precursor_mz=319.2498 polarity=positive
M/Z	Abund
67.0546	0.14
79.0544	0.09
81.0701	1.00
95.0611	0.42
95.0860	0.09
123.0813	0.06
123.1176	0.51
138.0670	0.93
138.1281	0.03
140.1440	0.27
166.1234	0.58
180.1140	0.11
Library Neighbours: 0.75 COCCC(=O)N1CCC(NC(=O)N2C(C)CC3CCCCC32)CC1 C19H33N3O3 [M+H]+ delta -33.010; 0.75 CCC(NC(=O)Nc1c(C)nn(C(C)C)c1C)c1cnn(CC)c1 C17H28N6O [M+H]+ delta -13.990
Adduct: [M+H]+
Formula: C18H30N4O
Fragments: 166.1234 C10H16NO+; 138.0670 C6H8N3O+; 81.0701 C6H9+
Rdbe: 6
Groups: urea, pyrrolidine, pyrazole
Smiles: CC1CC2CCCCC2N1C(=O)NCCc1ccn(C(C)C)n1
Name: 2-methyl-N-{2-[1-(propan-2-yl)-1H-pyrazol-3-yl]ethyl}-octahydro-1H-indole-1-carboxamide
Instrument: Bruker timsTOF Pro 2
Collision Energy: 40 eV
Ccs: 180.5
